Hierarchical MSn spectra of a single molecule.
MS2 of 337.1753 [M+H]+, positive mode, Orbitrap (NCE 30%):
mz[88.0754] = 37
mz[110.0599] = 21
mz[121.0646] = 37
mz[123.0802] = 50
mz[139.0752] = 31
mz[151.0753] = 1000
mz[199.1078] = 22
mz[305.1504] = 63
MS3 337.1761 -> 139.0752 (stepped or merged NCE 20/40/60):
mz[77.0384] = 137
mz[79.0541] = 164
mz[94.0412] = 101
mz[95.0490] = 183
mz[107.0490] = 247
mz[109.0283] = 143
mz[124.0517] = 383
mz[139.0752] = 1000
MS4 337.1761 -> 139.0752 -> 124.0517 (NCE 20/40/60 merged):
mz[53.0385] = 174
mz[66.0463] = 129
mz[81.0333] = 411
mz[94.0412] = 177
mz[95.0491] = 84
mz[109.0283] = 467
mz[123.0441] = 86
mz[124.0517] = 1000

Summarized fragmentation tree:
C17H25N2O5+ -(C9H14N2O3)-> C8H11O2+ -(CH3)-> C7H8O2+
1. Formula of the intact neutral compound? C17H24N2O5
2. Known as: N-(2,5-DIMETHOXYBENZYL)-1-(2-METHOXYETHYL)-5-OXO-3-PYRROLIDINECARBOXAMIDE
3. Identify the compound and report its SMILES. c1cc(OC)cc(CNC(=O)C2CC(=O)N(CCOC)C2)c1OC
